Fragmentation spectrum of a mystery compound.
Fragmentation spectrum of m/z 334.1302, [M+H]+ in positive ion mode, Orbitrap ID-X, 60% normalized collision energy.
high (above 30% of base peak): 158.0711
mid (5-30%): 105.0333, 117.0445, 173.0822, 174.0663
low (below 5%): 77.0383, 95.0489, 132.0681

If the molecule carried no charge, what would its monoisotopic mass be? 333.1226. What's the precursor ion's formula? C18H16N5O2+. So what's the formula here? C18H15N5O2. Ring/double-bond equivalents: 14. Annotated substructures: amide; benzene ring; imidazole. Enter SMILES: o1nc(-c2ccc3c(c2)ncn3C)nc1CNC(=O)c1ccccc1. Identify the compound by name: N-{[3-(1-METHYL-1H-1,3-BENZODIAZOL-5-YL)-1,2,4-OXADIAZOL-5-YL]METHYL}BENZAMIDE.
